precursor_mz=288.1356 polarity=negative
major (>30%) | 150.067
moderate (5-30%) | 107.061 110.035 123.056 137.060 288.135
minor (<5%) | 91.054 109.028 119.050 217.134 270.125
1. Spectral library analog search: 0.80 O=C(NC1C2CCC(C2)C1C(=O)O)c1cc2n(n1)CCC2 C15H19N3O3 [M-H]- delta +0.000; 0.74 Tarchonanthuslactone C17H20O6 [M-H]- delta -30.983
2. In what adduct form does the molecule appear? [M-H]-
3. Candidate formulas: C15H19N3O3 (+0.8 ppm), C10H20ClN7O (+3.8 ppm), C13H24NO4P (-4.9 ppm), C15H22ClF2N (+6.9 ppm), C15H19F4N (-8.6 ppm); 19 CHNOPSFCl formulas within 10 ppm
4. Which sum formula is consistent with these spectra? C15H19N3O3
5. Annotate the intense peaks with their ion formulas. 150.067 C7H8N3O-, 110.035 C4H4N3O-, 107.061 C6H7N2-
6. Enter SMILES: O=C(NC1C2CCC(C2)C1C(=O)O)c1cnn(C2CC2)c1
7. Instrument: Bruker timsTOF Pro 2
8. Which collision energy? 40 eV
9. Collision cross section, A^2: 175.5
